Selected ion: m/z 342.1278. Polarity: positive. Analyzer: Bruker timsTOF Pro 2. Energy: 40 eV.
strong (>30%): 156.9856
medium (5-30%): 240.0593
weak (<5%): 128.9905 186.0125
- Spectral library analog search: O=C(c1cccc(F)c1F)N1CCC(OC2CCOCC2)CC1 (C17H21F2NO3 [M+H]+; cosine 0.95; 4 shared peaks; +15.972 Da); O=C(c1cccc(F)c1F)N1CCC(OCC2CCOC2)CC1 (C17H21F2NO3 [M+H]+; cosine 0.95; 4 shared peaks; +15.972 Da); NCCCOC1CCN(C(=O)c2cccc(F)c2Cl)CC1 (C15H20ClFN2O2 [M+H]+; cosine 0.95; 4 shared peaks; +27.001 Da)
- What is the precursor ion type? [M+H]+
- Molecular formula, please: C17H21ClFNO3
- Peak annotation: 240.0593 C12H12ClFNO+, 186.0125 C8H6ClFNO+, 156.9856 C7H3ClFO+
- What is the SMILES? O=C(c1c(F)cccc1Cl)N1CCC(OCC2CCCO2)CC1
- Structure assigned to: 1-(2-chloro-6-fluorobenzoyl)-4-[(oxolan-2-yl)methoxy]piperidine
